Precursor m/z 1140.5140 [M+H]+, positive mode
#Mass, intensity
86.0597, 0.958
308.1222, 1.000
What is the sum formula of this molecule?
C58H73N7O17
Assigned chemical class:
Carboxylic acids and derivatives / Amino acids, peptides, and analogues
Key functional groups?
amide; lactam; phenol; alcohol; benzene ring; pyrrolidine
What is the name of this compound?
Anidulafungin
Output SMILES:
O=C1C(C(C)O)NC(=O)C(C(O)C(O)c2ccc(O)cc2)NC(=O)C2CC(O)CN2C(=O)C(C(C)O)NC(=O)C(NC(=O)c2ccc(-c3ccc(-c4ccc(OCCCCC)cc4)cc3)cc2)CC(O)C(O)NC(=O)C2C(O)C(C)CN12
MS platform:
Orbitrap ID-X
Collision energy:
NCE 20%
